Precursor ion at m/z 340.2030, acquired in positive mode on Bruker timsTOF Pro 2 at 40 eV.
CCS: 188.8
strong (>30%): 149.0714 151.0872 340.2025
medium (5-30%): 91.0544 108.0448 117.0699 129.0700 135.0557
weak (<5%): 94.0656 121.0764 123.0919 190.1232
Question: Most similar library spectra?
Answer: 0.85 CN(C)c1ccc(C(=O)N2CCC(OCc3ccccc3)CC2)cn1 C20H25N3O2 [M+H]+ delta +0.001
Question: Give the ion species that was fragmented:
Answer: [M+H]+
Question: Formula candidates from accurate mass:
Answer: C20H25N3O2 (+3.1 ppm), C16H31ClFNO3 (-5.7 ppm), C17H26F5N (-8.3 ppm); 27 CHNOPSFCl formulas within 10 ppm
Question: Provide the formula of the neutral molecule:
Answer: C20H25N3O2
Question: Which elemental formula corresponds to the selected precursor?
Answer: C20H26N3O2+
Question: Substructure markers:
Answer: 91.0544 = benzyl/tropylium
Question: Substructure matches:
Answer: amide, alcohol, benzene ring, pyridine, piperidine
Question: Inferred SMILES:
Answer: CN(C)c1ccc(C(=O)N2CCC(c3ccccc3)C(CO)C2)cn1
